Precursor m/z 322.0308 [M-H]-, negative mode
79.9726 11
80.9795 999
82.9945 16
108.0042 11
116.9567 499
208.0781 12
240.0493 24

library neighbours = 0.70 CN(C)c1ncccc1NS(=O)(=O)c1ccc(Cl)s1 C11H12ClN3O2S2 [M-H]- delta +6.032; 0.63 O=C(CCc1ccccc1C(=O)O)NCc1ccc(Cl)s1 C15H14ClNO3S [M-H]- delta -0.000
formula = C15H14ClNO3S
fragments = 116.9567 C4H2ClS-; 80.9795 C4HS-
smiles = CC(C)(C(=O)O)c1ccc(NC(=O)c2ccc(Cl)s2)cc1
instrument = Bruker timsTOF Pro 2
collision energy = 60 eV
ccs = 177.0
